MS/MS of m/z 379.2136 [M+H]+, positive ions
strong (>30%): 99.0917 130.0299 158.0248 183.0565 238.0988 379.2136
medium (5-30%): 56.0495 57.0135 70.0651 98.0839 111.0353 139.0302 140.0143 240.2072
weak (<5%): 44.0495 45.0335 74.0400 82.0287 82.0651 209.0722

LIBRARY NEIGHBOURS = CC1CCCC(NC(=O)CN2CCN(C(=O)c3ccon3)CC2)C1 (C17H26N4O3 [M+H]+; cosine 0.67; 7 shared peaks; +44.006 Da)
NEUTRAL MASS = 378.2067
FORMULA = C19H27FN4O3
SMILES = O=c1[nH]cc(F)cc1C(=O)N1CCN(CC(=O)NC2CCC(C)CC2)CC1
INSTRUMENT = Orbitrap ID-X, MSn scans merged into one pseudo-MS2
COLLISION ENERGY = stepped or merged NCE 20/30/40/60
